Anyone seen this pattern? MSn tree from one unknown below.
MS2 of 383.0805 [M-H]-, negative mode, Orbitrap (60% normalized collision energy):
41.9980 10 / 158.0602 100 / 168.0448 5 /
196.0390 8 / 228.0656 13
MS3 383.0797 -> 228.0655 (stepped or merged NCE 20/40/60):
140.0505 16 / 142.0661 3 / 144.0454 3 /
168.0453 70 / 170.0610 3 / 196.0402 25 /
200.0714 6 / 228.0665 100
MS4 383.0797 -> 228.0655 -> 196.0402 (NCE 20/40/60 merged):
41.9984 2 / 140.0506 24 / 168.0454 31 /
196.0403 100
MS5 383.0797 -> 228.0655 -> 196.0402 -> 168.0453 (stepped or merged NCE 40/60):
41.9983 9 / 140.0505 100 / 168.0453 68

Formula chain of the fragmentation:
C20H16ClN2O4- -(C7H6ClNO)-> C13H10NO3- -(CH4O)-> C12H6NO2- -(CO)-> C11H6NO-
Elemental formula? C20H17ClN2O4. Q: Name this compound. Rebamipide methyl ester. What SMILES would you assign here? COC(=O)C(Cc1cc(=O)[nH]c2ccccc12)NC(=O)c1ccc(Cl)cc1.
